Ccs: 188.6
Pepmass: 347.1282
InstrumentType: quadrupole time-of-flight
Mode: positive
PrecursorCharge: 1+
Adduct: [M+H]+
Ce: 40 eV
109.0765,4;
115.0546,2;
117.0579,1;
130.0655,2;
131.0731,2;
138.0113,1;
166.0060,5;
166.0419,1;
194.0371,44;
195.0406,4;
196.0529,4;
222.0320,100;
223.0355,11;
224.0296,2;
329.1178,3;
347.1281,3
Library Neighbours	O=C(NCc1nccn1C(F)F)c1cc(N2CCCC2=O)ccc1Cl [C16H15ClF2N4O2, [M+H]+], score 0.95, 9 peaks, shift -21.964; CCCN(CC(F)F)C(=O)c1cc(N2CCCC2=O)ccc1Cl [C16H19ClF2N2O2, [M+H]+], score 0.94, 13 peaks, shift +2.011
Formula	C17H19ClN4O2
Fragments	222.0320 C11H9ClNO2+; 196.0529 C10H11ClNO+; 194.0371 C10H9ClNO+; 166.0060 C8H5ClNO+; 109.0765 C6H9N2+
Groups	amide, lactam, benzene ring, pyrazole, aryl chloride
Smiles	CCc1nn(C)cc1NC(=O)c1cc(N2CCCC2=O)ccc1Cl
Name	2-chloro-N-(3-ethyl-1-methyl-1H-pyrazol-4-yl)-5-(2-oxopyrrolidin-1-yl)benzamide
